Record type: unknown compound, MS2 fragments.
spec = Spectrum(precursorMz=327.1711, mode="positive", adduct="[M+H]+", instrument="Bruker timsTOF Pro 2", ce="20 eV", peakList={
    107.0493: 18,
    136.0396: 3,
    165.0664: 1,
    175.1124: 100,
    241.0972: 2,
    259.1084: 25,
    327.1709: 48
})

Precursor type [M+H]+; M(neutral) = 327.1711 - 1.0073 = 326.1638 Da.
Accurate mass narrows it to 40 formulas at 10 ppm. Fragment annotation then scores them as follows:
C12H22N8OS +0.3 ppm, 97%
C10H24FN6O3P +2.1 ppm, 85%
C19H22N2O3 +2.4 ppm, 100%
C9H20F2N8O3 +3.6 ppm, 85%
Result: C19H22N2O3 explains the most MS/MS signal at +2.4 ppm, RDBE 10.
Main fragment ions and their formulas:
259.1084 C14H15N2O3+, loss of C5H8
175.1124 C12H15O+, loss of C7H8N2O2
107.0493 C7H7O+, loss of C12H16N2O2
The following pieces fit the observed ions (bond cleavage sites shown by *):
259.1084 *Oc1cccc(CNC(=O)c2c[nH]c(C)cc2=O)c1
175.1124 *Cc1cccc(OC2CCCC2)c1
107.0493 *Cc1cccc(O*)c1
With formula C19H22N2O3, the structure that explains the spectrum is Cc1cc(=O)c(C(=O)NCc2cccc(OC3CCCC3)c2)c[nH]1.
